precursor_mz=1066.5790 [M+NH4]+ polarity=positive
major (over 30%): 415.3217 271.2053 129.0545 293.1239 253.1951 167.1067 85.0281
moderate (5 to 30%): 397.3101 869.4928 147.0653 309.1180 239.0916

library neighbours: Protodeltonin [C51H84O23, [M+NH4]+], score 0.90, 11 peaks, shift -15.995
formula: C51H84O22
smiles: CC(CCC1(O)OC2CC3C4CC=C5CC(OC6OC(CO)C(OC7OC(C)C(O)C(O)C7O)C(O)C6OC6OC(C)C(O)C(O)C6O)CCC5(C)C4CCC3(C)C2C1C)COC1OC(CO)C(O)C(O)C1O
reported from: Tribulus terrestris, Trigonella foenum-graecum, Asparagus officinalis, Dioscorea collettii and others
instrument: Orbitrap ID-X
collision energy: 20% (normalized)
